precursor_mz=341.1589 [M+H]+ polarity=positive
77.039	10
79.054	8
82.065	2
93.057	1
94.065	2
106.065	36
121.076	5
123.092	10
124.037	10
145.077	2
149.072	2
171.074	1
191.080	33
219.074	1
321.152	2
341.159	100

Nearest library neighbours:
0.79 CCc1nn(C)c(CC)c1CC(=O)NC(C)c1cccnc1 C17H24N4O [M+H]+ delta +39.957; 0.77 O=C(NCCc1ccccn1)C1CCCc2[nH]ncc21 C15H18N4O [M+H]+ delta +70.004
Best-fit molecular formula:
C16H19F3N4O
Q: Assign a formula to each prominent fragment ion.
191.080 C8H10F3N2+; 106.065 C7H8N+; 77.039 C6H5+
Write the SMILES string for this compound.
c1(C)c(CC(=O)NCc2cncc(C)c2)c(C)nn1CC(F)(F)F
MS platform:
Bruker timsTOF Pro 2
CE:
stepped 20/40/60 eV
Collision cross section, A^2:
169.3
